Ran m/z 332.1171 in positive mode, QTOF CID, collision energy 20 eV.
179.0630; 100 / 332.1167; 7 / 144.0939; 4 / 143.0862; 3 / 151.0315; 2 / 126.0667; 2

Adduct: [M+H]+
Candidate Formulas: C17H18ClN3O2 (+3.2 ppm), C12H15F6N3O (-6.4 ppm), C11H23Cl2N3O4 (+9.9 ppm); 57 CHNOPSFCl formulas within 10 ppm
Formula: C17H18ClN3O2
Fragments: 179.0630 C11H12Cl+; 144.0939 C11H12+
Rdbe: 10
Groups: amide, benzene ring, aryl chloride
Name: 1-(3-chlorophenyl)-3-methyl-N-(4-methyl-3-oxo-3,4-dihydropyrazin-2-yl)cyclobutane-1-carboxamide
Smiles: CC1CC(C(=O)Nc2nccn(C)c2=O)(c2cccc(Cl)c2)C1
